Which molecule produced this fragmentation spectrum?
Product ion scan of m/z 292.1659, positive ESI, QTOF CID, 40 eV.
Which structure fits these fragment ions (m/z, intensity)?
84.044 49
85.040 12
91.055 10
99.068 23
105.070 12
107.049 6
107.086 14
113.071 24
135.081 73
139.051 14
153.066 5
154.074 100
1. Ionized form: [M+H]+
2. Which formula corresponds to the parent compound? C15H21N3O3
3. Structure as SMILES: CCc1ccc(OCC(=O)NC2CCN(C(N)=O)C2)cc1
